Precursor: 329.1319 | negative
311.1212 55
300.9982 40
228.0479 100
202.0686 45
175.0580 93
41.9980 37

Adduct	[M-H]-
Neutral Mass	330.1402
Candidate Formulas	C11H19FN8OS (+1.6 ppm), C18H22N2O2S (-3.1 ppm), C16H16F2N6 (-3.9 ppm), C16H21F3N2S (+4.3 ppm); 29 CHNOPSFCl formulas within 5 ppm
Formula	C18H22N2O2S
Fragments	311.1212 C18H19N2OS-, 228.0479 C13H10NOS-, 202.0686 C12H12NS-, 41.9980 CNO-
Neutral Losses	H2O (water) to 311.1212
Rdbe	9
Smiles	Cc1c(Cc2ccccc2)sc(NC(=O)C(C)(C)C)c1C(N)=O
Instrument	Orbitrap ID-X
Collision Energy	NCE 45
